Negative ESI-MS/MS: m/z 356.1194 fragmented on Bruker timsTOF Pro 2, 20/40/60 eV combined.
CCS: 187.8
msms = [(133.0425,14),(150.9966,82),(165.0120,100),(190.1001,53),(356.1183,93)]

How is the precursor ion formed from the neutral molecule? [M-H]-
Formulas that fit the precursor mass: C17H19N5O2S (+2.0 ppm), C13H27NO6S2 (-3.6 ppm), C9H18ClF2N9O2 (+7.5 ppm); 76 CHNOPSFCl formulas within 10 ppm
Write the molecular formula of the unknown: C17H19N5O2S
Elemental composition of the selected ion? C17H18N5O2S-
Which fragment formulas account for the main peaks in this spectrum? 190.1001 C10H12N3O-; 165.0120 C7H5N2OS-; 150.9966 C6H3N2OS-
Rings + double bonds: 11
Compound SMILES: Cc1n[nH]c(C)c1C1CCCN1C(=O)Cn1cnc2sccc2c1=O
